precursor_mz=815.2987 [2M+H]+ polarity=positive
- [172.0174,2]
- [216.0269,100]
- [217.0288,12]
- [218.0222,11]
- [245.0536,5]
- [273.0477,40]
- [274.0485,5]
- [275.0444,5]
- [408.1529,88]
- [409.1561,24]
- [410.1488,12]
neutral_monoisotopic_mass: 407.1450
Give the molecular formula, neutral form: C18H25N5O2S2
Write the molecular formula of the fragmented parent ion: C36H51N10O4S4+
Which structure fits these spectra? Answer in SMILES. Cc1cc(C)cc(C)c1NC(=O)CNC(=O)CSc1nnc(NC(C)C)s1
Instrument: Bruker timsTOF Pro 2
Which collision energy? 40 eV
CCS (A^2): 269.5
